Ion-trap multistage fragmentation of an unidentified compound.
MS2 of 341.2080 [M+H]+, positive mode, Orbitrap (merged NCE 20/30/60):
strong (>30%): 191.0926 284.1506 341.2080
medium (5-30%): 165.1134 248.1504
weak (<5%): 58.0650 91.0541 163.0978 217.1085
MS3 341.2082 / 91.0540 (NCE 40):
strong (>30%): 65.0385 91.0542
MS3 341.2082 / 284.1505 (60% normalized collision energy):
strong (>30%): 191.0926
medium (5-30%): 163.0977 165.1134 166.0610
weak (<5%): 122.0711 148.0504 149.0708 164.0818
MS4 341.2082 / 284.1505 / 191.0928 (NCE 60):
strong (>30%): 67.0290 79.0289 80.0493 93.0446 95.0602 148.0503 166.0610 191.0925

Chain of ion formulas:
C18H25N6O+, minus C3H7N gives C15H18N5O+, minus C6H7N gives C9H11N4O+
formula	C18H24N6O
smiles	Cc1nc(N2CCN(C)CC2)nc(C)c1NC(=O)Nc1ccccc1
